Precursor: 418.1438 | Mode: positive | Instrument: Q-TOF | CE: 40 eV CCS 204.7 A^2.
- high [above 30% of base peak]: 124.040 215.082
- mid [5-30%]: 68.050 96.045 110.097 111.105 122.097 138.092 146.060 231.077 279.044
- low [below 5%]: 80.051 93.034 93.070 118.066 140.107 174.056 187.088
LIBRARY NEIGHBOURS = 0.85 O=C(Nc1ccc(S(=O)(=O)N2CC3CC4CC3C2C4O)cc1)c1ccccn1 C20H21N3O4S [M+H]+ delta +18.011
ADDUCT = [M+H]+
FORMULA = C20H23N3O5S
FRAGMENTS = 215.082 C12H11N2O2+, 138.092 C8H12NO+, 124.040 C6H6NO2+, 122.097 C8H12N+, 111.105 C7H13N+, 110.097 C7H12N+, 96.045 C5H6NO+, 68.050 C4H6N+
SMILES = Cc1nc(C)c(C(=O)Nc2ccc(S(=O)(=O)N3CC4CC5CC4C3C5O)cc2)o1
